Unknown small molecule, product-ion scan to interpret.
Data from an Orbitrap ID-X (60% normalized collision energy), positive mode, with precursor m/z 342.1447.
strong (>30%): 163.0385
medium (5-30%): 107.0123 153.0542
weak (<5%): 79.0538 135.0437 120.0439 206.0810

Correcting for [M+H]+, the parent compound comes out at 342.1447 - 1.0073 = 341.1374 Da.
Got 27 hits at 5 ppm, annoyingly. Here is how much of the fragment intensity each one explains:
C18H19N3O4 -0.4 ppm, 100%
C13H20ClN7O2 +2.1 ppm, 100%
C12H20N7O3P +2.6 ppm, 100%
Fragment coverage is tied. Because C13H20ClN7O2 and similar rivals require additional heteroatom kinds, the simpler C18H19N3O4 is chosen (-0.4 ppm; RDBE 11).
Reading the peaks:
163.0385 C9H7O3+, loss of C9H13N3O
107.0123 C6H3O2+, loss of C12H17N3O2
79.0538 C6H7+, loss of C12H13N3O4
Fragment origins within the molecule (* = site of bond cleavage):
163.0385 *C(=O)c1ccc2c(c1)OCCO2
Answer: N-{2-[(2,3-dihydro-1,4-benzodioxin-6-ylcarbonyl)amino]ethyl}-6-methylpyridine-3-carboxamide; C18H19N3O4; c12ccc(C(=O)NCCNC(=O)c3ccc(C)nc3)cc1OCCO2
